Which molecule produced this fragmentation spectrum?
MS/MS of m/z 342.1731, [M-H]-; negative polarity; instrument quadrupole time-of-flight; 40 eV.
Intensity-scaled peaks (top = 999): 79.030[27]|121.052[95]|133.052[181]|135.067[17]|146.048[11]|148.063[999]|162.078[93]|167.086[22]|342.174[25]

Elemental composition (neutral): C21H21N5
Any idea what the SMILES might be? Cn1ncc2c(NCCC(c3ccccc3)c3ccccc3)ncnc21
